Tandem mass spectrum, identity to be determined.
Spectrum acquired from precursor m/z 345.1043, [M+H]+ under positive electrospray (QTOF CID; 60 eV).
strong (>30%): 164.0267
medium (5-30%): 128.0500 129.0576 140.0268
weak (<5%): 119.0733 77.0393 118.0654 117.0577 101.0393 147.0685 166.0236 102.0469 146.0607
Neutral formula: C15H21ClN2O3S
Inferred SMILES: CCNc1ccc(Cl)cc1C(=O)N1CCC(C)S(=O)(=O)CC1
